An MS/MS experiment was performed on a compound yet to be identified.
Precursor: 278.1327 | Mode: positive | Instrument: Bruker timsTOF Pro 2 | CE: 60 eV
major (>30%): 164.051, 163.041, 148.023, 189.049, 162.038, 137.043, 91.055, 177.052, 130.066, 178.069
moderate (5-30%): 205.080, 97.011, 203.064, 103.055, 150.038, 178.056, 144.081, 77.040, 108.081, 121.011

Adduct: [M+H]+
Formula: C14H19N3OS
Name: 1-[4-(4,6-dimethyl-1,3-benzothiazol-2-yl)morpholin-2-yl]methanamine
Smiles: Cc1cc(C)c2nc(N3CCOC(CN)C3)sc2c1
